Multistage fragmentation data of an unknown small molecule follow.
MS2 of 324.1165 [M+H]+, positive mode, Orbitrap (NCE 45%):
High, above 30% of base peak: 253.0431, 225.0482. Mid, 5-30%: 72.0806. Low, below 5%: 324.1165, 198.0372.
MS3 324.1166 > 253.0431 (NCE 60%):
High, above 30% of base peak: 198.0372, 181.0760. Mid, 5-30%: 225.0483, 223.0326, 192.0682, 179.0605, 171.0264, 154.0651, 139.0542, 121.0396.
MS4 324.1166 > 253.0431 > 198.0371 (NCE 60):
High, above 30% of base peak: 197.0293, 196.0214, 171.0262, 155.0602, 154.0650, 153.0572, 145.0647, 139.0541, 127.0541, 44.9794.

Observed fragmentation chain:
C18H18N3OS+ -(C4H9N)-> C14H9N2OS+ -(C2HNO)-> C12H8NS+
Neutral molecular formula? C18H17N3OS. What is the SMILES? C1CCCN1C(=O)c1sc2nc(-c3ccccc3)ccc2c1N.
